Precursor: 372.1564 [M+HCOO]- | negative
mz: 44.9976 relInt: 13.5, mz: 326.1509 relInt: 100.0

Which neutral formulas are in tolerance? C18H21N3O3 (-0.3 ppm), C13H22ClN7O (+2.3 ppm), C13H24F3N3OS (-3.1 ppm), C15H22FN3O4 (-3.8 ppm); 17 CHNOPSFCl formulas within 5 ppm. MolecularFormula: C18H21N3O3. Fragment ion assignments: 326.1509 C18H20N3O3-. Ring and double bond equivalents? 10. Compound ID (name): N-(5,6-dimethoxy-2,3-dihydro-1H-inden-1-yl)-1,4,5,6-tetrahydrocyclopenta[c]pyrazole-3-carboxamide. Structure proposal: COc1cc2c(cc1OC)C(NC(=O)c1n[nH]c3c1CCC3)CC2. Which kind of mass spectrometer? Orbitrap ID-X. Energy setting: NCE 20%.
